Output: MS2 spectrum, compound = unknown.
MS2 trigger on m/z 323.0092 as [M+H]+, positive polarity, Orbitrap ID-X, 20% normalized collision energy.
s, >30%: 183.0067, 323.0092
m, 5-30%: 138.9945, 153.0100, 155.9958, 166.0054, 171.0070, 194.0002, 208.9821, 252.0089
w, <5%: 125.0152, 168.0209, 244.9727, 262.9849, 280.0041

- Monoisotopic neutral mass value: 322.0024
- The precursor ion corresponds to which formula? C13H9Cl2N4O2+
- Assign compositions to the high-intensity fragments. 183.0067 C6H4ClN4O+, 171.0070 C5H4ClN4O+, 153.0100 C8H6ClO+, 138.9945 C7H4ClO+
- Determine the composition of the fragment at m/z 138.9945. C7H4ClO+
- The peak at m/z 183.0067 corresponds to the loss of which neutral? C7H5ClO
- Diagnostic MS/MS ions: 125.0152 = chlorobenzyl
- What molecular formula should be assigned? C13H8Cl2N4O2
- Calculate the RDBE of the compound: 11
- Substructures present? ketone, benzene ring, aryl chloride
- Annotated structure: O=C(Cn1nc2ccc(Cl)nn2c1=O)c1ccc(Cl)cc1
- Putative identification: 6-chloro-2-[2-(4-chlorophenyl)-2-oxoethyl][1,2,4]triazolo[4,3-b]pyridazin-3(2H)-one
